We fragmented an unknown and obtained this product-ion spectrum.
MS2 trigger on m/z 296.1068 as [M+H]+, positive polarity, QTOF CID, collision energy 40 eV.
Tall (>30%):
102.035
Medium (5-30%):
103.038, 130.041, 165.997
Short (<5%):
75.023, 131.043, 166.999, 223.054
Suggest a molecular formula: C13H17N3O3S. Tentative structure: N(CC)C(=O)CN(CC)S(=O)(=O)c1cccc(C#N)c1.
